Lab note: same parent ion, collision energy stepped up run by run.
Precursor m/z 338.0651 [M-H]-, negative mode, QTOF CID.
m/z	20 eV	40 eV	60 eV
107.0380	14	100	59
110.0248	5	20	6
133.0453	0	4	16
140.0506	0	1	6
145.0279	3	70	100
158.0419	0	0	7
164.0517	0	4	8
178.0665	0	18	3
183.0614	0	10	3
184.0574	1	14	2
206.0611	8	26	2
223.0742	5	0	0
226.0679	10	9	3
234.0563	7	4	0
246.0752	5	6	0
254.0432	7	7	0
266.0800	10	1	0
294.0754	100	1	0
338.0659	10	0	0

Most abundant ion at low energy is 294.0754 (C15H11F3NO2-); at high energy it is 145.0279 (C7H4F3-).
formula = C16H12F3NO4
smiles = O=C(O)c1coc(C(=O)NC2CC2c2ccccc2C(F)(F)F)c1
